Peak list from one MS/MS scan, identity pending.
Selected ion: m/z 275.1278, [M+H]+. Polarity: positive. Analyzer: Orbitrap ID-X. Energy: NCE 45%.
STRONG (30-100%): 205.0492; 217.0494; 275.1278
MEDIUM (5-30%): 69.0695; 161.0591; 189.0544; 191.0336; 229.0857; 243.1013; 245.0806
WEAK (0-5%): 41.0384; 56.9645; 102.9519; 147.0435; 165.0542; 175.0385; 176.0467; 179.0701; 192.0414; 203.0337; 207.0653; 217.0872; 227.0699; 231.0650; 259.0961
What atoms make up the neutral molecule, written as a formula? C16H18O4. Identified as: Toddaculin. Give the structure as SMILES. COc1cc2oc(=O)ccc2c(OC)c1CC=C(C)C. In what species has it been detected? Toddalia asiatica.
